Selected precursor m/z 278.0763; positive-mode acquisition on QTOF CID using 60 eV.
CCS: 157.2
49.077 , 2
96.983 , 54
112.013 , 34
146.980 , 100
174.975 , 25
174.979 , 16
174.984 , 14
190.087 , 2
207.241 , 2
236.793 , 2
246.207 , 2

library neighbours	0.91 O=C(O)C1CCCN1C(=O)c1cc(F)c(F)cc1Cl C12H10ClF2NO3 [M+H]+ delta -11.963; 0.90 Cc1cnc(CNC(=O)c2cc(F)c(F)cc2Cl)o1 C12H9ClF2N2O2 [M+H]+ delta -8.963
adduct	[M+H]+
formula	C12H14ClF2NO2
fragments	146.980 C6H2ClF2+, 112.013 C6H2F2+
smiles	C(=O)(NCCC(O)CC)c1cc(F)c(Cl)cc1F
name	4-chloro-2,5-difluoro-N-(3-hydroxypentyl)benzamide
